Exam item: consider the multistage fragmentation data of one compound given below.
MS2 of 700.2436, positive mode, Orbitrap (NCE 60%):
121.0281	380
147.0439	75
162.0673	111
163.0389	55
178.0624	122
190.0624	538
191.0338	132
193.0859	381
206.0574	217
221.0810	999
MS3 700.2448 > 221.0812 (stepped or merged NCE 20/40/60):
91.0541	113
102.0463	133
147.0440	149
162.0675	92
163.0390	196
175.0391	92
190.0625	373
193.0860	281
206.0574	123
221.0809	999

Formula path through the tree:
C31H42NO17+ -(C19H29NO13)-> C12H13O4+
Q: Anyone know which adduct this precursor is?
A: [M+NH4]+
Q: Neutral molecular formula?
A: C31H38O17
Q: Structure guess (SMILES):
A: COc1cc(C=CC(=O)OC2C(O)C(CO)OC2(CO)OC2OC(COC(=O)c3ccc(O)cc3)C(O)C(O)C2O)cc(OC)c1OC
Q: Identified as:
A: Tenuifoliside A
Q: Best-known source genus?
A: Polygala
